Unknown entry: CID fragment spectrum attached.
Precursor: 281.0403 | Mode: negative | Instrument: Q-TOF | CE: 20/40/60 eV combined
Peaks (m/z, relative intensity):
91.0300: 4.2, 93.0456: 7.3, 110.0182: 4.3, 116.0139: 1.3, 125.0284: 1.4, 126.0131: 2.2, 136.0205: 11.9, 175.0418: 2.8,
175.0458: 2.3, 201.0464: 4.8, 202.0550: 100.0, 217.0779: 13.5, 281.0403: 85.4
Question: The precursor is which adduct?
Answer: [M-H]-
Question: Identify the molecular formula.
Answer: C12H11FN2O3S
Question: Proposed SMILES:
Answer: COc1cc(S(=O)(=O)Nc2ccccn2)ccc1F
